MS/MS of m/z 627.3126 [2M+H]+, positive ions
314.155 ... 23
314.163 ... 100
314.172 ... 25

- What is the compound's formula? C16H19N5O2
- MS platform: Bruker timsTOF Pro 2
- Which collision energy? 20 eV
- Collision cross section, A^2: 254.8
